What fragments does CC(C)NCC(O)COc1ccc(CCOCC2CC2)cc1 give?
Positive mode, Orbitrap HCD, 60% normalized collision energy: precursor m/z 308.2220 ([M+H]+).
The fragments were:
[41.038/6, 55.054/91, 56.049/100, 58.065/16, 67.054/5, 72.081/45, 74.060/54, 79.054/7, 84.081/6, 91.054/22, 93.070/6, 98.096/16, 103.054/6, 105.070/18, 116.107/18, 117.070/6, 121.065/28, 131.085/6, 133.065/15, 159.080/7]
